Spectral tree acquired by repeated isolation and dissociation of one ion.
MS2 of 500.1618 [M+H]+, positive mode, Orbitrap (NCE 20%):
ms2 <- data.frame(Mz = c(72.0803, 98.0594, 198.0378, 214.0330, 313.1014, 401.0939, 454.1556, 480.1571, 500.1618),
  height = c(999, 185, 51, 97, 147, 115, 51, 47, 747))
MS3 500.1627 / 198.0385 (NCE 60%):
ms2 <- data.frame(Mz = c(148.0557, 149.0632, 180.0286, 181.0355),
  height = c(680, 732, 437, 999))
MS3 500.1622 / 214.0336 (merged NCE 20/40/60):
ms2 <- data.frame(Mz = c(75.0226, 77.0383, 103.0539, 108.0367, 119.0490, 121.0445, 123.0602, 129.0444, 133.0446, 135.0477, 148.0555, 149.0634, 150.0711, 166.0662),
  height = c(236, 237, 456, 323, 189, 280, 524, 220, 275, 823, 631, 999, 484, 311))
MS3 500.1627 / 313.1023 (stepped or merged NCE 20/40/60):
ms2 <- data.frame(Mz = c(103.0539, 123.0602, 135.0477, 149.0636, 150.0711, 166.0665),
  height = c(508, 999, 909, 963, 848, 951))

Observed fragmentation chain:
C23H26F4N3O3S+, minus C14H17F3N2O2 gives C9H9FNOS+
C23H26F4N3O3S+, minus C14H17F3N2O gives C9H9FNO2S+
FORMULA: C23H25F4N3O3S
SMILES: c1c(CC(NS(=O)(=O)c2cc(F)c3c(c2)CCNC3)C(=O)N2CCCC2)cccc1C(F)(F)F
NAME: PFI-2
